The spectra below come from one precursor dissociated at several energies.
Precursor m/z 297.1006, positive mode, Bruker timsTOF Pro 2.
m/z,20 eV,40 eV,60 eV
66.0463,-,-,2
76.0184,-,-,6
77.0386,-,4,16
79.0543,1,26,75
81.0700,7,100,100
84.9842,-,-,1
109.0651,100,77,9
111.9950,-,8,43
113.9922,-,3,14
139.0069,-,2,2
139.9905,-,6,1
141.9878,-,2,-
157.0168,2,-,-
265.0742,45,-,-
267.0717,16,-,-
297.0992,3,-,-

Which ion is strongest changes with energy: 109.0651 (C7H9O+) at the low end, 81.0700 (C6H9+) at the high end.
Which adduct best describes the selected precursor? [M+H]+
Chemical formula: C14H17ClN2O3
Assigned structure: COC(=O)C1CCCCC1NC(=O)c1ccc(Cl)cn1
